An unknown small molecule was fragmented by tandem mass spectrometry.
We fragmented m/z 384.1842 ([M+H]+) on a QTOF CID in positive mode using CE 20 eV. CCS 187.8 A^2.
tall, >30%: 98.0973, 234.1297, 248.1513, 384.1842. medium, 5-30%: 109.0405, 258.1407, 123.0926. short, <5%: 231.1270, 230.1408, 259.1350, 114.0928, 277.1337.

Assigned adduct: [M+H]+. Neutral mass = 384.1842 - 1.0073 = 383.1769 Da.
Mass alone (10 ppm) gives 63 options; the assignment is C20H22FN5O2, error +3.1 ppm, RDBE 12.
Subformula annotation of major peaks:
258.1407 C15H17FN3+, loss of C5H6N2O2
234.1297 C14H17FNO+, loss of C6H6N4O
98.0973 C6H12N+, loss of C14H11FN4O2
Putative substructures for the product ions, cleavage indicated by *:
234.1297 *C1CCCCCN1C(=O)Cc1cccc(F)c1
98.0973 *C1CCCCCN1*
Formula C20H22FN5O2 - structure Cn1cc(-c2nc(C3CCCCCN3C(=O)Cc3cccc(F)c3)no2)cn1.
